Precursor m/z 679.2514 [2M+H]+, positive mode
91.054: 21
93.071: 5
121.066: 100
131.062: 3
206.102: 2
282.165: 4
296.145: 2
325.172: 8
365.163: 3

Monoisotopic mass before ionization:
339.1219
Assigned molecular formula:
C18H17N3O4
Give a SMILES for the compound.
COc1ccccc1CNC(=O)Cn1c(-c2ccccc2)noc1=O
Instrument:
Bruker timsTOF Pro 2
Energy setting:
60 eV
Collision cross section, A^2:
246.8
